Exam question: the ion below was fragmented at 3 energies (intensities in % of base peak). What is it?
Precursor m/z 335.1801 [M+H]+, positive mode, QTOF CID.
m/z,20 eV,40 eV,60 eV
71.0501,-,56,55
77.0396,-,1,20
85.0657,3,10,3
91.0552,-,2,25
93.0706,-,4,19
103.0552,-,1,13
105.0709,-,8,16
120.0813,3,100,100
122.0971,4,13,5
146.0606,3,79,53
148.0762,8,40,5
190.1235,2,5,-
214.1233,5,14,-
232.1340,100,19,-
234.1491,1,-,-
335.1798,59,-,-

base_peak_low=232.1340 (C14H18NO2+); base_peak_high=120.0813 (C8H10N+)
fragments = 232.1340 C14H18NO2+; 214.1233 C14H16NO+; 148.0762 C9H10NO+; 146.0606 C9H8NO+; 122.0971 C8H12N+; 120.0813 C8H10N+; 105.0709 C8H9+; 103.0552 C8H7+
formula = C18H26N2O2S
smiles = Cc1ccc(CN2CCSCC2)cc1NC(=O)CC1CCCO1
